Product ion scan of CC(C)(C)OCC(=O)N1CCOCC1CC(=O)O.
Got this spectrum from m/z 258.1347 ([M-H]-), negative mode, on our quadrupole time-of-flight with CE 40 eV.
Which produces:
strong (>30%): 144.0671 [C6H10NO3-]
medium (5-30%): 83.0136 [C4H3O2-] 100.0415 [C4H6NO2-]
